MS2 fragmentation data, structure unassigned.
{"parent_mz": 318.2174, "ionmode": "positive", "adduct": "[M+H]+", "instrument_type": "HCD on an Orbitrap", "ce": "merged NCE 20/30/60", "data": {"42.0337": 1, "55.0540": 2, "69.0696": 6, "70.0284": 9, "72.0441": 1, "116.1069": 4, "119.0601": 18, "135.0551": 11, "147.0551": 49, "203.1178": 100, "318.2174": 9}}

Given [M+H]+, one obtains M = 318.2174 - 1.0073 = 317.2101 Da.
Considering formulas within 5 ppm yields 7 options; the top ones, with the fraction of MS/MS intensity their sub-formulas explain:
C18H27N3O2 -0.6 ppm, 100%
C13H28ClN7 +2.1 ppm, 54%
C11H24FN9O +4.2 ppm, 61%
Selected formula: C18H27N3O2 (error -0.6 ppm, RDBE 7).
Reading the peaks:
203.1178 C12H15N2O+, loss of C6H13NO
147.0551 C8H7N2O+, loss of C10H21NO
135.0551 C7H7N2O+, loss of C11H21NO
119.0601 C7H7N2+, loss of C11H21NO2
116.1069 C6H14NO+, loss of C12H14N2O
70.0284 C3H4NO+, loss of C15H24N2O
69.0696 C5H9+, loss of C13H19N3O2
Here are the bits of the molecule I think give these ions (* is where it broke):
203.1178 *C(=O)Nc1ccccc1N1CCCCC1
116.1069 *N1CCOCC(C)C1
69.0696 *CCCCC*
Solution: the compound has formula C18H27N3O2 and SMILES CC1COCCN(C(=O)Nc2ccccc2N2CCCCC2)C1.
